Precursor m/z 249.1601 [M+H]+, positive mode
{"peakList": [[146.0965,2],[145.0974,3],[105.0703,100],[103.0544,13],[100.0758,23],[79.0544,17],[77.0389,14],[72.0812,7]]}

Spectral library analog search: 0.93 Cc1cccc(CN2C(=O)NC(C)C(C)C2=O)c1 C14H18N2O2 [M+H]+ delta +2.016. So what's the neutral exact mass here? 248.1525. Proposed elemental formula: C14H20N2O2. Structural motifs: amide, tertiary amine, benzene ring, morpholine. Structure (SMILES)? c1cccc(C(C)N2CC(C)OC(C(N)=O)C2)c1. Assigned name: (6R)-6-methyl-4-(1-phenylethyl)morpholine-2-carboxamide. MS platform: Bruker timsTOF Pro 2. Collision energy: 40 eV. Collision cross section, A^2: 154.2.
